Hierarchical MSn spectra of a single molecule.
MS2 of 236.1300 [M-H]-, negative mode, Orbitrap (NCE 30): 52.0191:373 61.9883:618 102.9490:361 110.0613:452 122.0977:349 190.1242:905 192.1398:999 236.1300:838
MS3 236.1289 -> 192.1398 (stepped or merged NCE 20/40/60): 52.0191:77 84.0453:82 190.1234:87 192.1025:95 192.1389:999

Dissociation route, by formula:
C13H18NO3- -(CO2)-> C12H18NO-
What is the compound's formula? C13H19NO3
Proposed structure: C1CC1(C(=O)O)C(=O)N1CC2CCCCC2C1
